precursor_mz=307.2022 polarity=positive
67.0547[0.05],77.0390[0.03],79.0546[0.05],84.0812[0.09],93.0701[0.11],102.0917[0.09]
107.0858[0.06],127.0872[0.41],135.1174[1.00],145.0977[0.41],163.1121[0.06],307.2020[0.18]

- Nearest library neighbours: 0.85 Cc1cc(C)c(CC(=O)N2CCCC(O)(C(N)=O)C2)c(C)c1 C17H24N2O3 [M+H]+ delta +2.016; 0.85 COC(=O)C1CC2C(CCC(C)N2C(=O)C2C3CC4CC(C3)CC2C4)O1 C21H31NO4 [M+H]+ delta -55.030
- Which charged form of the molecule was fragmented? [M+H]+
- neutral_monoisotopic_mass: 306.1943
- what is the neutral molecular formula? C17H26N2O3
- Can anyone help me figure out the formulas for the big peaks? 145.0977 C6H13N2O2+, 135.1174 C10H15+, 127.0872 C6H11N2O+
- What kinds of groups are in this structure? ester; urea; pyrrolidine
- SMILES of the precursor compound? NC(=O)N1CCCC1COC(=O)C1C2CC3CC(C2)CC1C3
- Instrument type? Bruker timsTOF Pro 2
- Energy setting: stepped 20/40/60 eV
- Collision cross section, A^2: 176.9
